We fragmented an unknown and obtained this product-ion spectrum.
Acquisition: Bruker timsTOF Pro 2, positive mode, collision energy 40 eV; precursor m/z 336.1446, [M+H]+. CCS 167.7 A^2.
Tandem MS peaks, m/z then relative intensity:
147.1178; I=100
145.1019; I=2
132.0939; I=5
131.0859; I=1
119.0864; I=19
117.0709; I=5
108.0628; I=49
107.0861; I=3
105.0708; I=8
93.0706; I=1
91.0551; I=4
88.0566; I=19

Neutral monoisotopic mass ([M+H]+): 336.1446 - 1.0073 = 335.1373 Da
Of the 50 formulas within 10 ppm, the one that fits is C15H23F2NO3S (+1.9 ppm, RDBE 4).
With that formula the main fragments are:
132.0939 C10H12+, loss of C5H12F2NO3S
108.0628 C4H8F2N+, loss of C11H16O3S
91.0551 C4H8FO+, loss of C11H16FNO2S
88.0566 C4H7FN+, loss of C11H17FO3S
Substructures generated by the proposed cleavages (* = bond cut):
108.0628 *CCN(*)CC(F)F
Solution: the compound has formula C15H23F2NO3S and SMILES Cc1c(C)c(C)c(S(=O)(=O)N(CCO)CC(F)F)c(C)c1C.
